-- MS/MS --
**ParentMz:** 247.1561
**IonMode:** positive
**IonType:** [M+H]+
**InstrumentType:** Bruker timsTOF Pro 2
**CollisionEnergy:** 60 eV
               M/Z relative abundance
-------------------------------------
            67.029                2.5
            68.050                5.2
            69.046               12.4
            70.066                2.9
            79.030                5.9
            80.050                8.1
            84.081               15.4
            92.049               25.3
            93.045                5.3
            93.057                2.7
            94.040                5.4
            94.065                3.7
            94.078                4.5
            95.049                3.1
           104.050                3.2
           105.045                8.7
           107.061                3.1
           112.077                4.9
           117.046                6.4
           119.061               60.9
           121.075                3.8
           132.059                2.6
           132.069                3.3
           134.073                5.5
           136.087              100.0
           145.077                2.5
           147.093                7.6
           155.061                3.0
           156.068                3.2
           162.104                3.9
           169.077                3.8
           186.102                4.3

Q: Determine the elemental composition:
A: C13H18N4O
Q: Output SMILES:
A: CC1NC(=O)CCC1Nc1ccnc(C2CC2)n1
Q: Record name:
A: 5-[(2-cyclopropylpyrimidin-4-yl)amino]-6-methylpiperidin-2-one
